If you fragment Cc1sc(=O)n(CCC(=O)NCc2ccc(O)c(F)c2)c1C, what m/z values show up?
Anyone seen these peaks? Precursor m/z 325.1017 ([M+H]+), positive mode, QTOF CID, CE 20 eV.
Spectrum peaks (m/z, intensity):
Intense [above 30% of base peak]: m/z 184.044
Moderate [5-30%]: m/z 125.040, 130.032, 142.033, 186.040, 201.070
Faint [below 5%]: m/z 325.102
Collision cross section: 177.7
